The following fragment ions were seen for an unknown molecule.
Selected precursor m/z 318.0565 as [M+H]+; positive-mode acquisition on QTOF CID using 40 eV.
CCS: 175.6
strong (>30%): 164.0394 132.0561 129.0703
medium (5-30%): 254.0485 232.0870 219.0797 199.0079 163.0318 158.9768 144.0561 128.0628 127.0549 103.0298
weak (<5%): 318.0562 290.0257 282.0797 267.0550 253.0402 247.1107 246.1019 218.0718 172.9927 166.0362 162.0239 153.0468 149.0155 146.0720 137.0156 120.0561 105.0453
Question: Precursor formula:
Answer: C16H14Cl2N3+
Question: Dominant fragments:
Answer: 164.0394 C10H9Cl+; 163.0318 C10H8Cl+; 132.0561 C7H6N3+; 129.0703 C10H9+; 128.0628 C10H8+
Question: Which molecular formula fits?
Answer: C16H13Cl2N3
Question: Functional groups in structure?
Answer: aniline nitrogen, nitrile, benzene ring, pyridine, aryl chloride
Question: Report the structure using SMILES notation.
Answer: CC1c2cc(Cl)cc(Cl)c2CCN1c1cccc(C#N)n1
